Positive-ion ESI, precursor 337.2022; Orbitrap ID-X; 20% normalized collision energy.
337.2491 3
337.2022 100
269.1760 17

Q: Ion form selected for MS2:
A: [M+H]+
Q: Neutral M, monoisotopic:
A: 336.1950
Q: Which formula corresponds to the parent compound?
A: C20H24N4O
Q: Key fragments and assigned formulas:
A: 269.1760 C16H21N4+
Q: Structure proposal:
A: Cc1ccc(-c2ccc(N3CCN(C(=O)C4CC4)CC3)nn2)c(C)c1
